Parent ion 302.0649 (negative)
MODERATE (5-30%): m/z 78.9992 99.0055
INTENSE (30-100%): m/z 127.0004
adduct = [M-H]-
neutral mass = 303.0718
candidate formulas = C8H18NO9P (+0.9 ppm), C13H12F3NO4 (+1.1 ppm), C14H13F4NS (+5.6 ppm), C11H12ClF2N5O (+7.7 ppm); 50 CHNOPSFCl formulas within 10 ppm
formula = C13H12F3NO4
smiles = CC1CN(C(=O)c2cc(F)c(F)c(O)c2F)CC1C(=O)O
instrument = Bruker timsTOF Pro 2
collision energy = 40 eV
ccs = 163.0
